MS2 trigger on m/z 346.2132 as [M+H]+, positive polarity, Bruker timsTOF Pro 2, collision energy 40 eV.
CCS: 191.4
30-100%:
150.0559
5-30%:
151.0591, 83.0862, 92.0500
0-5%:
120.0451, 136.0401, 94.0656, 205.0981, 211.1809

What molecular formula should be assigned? C19H27N3O3. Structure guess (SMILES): COc1nc(C)ccc1C(=O)N1CCN(C(=O)C2CCCCC2)CC1. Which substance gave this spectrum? 1-cyclohexanecarbonyl-4-(2-methoxy-6-methylpyridine-3-carbonyl)piperazine.
